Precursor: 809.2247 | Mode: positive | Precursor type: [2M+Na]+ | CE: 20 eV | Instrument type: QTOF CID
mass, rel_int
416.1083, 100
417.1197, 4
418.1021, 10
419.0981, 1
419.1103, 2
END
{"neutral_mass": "393.1181", "formula": "C18H23N3O3S2"}
